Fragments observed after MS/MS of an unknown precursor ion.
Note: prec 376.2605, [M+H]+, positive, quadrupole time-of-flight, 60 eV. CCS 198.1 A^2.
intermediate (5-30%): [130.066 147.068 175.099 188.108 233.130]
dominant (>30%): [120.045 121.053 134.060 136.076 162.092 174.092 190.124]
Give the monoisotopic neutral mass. 375.2522. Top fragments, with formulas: 190.124 C12H16NO+; 136.076 C8H10NO+; 121.053 C7H7NO+. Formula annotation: C21H33N3O3. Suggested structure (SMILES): CCCC1(CO)CCN(C(=O)NC2CCN(c3ccccc3OC)CC2)C1. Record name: 3-(hydroxymethyl)-N-[1-(2-methoxyphenyl)piperidin-4-yl]-3-propylpyrrolidine-1-carboxamide.
